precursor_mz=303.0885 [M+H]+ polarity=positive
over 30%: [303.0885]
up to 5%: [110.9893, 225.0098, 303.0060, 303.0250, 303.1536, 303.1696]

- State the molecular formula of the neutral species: C12H13F3N4S
- Total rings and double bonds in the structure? 7
- MS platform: Orbitrap ID-X
- CE: 20% (normalized)
